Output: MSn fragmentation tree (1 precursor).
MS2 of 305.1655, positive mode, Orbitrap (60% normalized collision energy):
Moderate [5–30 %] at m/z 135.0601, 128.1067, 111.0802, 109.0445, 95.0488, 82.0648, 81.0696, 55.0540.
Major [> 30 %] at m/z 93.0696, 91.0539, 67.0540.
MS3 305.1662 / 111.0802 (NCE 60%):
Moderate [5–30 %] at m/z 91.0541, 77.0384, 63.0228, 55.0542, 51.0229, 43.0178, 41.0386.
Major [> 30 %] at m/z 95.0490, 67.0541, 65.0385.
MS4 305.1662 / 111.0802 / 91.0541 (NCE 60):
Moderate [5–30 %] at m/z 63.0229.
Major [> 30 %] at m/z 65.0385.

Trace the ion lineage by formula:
C17H22FN2O2+, minus C10H11FN2O gives C7H11O+, minus H4O gives C7H7+
Question: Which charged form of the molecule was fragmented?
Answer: [M+H]+
Question: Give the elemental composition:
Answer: C17H21FN2O2
Question: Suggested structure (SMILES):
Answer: O=C(NC1CC1c1cccc(F)c1)N1C2CCC1C(CO)C2
